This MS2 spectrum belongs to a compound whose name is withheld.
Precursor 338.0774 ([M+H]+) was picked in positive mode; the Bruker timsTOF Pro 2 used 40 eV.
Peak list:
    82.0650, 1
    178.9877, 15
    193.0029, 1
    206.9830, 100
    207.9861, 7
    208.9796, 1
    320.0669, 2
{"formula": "C14H15ClF3NO3", "smiles": "COC1CC(CO)N(C(=O)c2ccc(C(F)(F)F)cc2Cl)C1"}
